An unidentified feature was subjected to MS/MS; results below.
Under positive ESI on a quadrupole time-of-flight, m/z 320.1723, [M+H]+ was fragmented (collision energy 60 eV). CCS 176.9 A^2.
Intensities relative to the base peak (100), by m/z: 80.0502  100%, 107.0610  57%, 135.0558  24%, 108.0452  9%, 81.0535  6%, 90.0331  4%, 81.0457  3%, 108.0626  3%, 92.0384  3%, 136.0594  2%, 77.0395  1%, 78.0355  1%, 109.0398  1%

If [M+H]+ is correct, the neutral compound is 320.1723 - 1.0073 = 319.1650 Da.
20 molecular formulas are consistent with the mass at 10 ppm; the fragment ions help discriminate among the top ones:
C15H21N5O3 +1.8 ppm, 97%
C13H23F2N5S +2.5 ppm, 97%
C9H22N9O2P +5.1 ppm, 97%
C13H20F3N5O +9.5 ppm, 96%
Tie-break: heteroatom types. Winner C15H21N5O3 (+1.8 ppm, RDBE 8); runner-up C13H23F2N5S needs more element kinds.
Proposed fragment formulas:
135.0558 C7H7N2O+, loss of C8H15N3O2
107.0610 C6H7N2+, loss of C9H15N3O3
90.0331 C6H4N+, loss of C9H18N4O3
Suggested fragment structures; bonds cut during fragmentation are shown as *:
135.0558 *C(=O)c1cnn(*)c1C1CC1
107.0610 *c1cnn(*)c1C1CC1
We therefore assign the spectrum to c1nn(C(C)CC)c(C2CC2)c1C(=O)N(C)Cc1noc(O)n1, a compound of formula C15H21N5O3.
